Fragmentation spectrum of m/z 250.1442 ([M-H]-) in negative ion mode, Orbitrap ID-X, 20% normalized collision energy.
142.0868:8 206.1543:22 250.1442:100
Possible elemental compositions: C9H22ClN5O (+0.8 ppm), C8H22N5O2P (+1.5 ppm), C12H23F2NS (-1.8 ppm), C14H21NO3 (-2.7 ppm), C7H18FN7O2 (+3.5 ppm)
Which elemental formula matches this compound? C14H21NO3
MS2 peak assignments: 206.1543 C13H20NO-; 142.0868 C7H12NO2-
Precursor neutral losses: CO2 (carbon dioxide) to 206.1543
SMILES: CC1(C(=O)O)CCCN(C(=O)C2CC=CCC2)C1
